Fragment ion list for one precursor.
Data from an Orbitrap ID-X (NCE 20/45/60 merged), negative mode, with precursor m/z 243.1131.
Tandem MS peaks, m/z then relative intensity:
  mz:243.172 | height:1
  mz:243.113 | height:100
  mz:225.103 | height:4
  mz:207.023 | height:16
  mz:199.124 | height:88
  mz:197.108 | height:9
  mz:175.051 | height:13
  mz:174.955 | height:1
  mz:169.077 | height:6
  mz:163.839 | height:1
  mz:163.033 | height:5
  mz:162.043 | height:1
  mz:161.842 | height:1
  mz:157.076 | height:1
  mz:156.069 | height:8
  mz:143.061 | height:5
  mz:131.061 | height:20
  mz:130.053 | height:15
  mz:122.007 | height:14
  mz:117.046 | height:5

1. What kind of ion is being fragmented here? [M-H]-
2. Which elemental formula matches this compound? C14H16N2O2
3. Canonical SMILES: O=C(O)C1CCCCC1c1nc2ccccc2[nH]1
